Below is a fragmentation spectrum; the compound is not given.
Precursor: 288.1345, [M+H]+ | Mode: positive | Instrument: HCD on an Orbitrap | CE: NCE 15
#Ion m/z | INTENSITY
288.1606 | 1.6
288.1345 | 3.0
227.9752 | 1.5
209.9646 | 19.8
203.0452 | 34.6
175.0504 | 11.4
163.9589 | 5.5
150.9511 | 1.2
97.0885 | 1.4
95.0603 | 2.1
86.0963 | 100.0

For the [M+H]+ case the neutral comes to 288.1345 - 1.0073 = 287.1272 Da.
Against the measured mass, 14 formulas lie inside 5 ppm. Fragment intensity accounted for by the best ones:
C7H19ClFN7O2 -0.2 ppm, 83%
C15H17N3O3 +0.8 ppm, 84%
C8H17N9OS -1.6 ppm, 84%
C10H18ClN7O +3.8 ppm, 84%
Fragment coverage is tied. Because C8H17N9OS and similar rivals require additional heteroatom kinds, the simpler C15H17N3O3 is chosen (+0.8 ppm; RDBE 9).
Annotated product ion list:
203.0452 C10H7N2O3+, loss of piperidine (C5H11N)
175.0504 C9H7N2O2+, loss of C6H11NO
86.0963 C5H12N+, loss of C10H6N2O3
The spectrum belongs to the C15H17N3O3 compound O=C(Cn1c(=O)[nH]c(=O)c2ccccc21)N1CCCCC1.
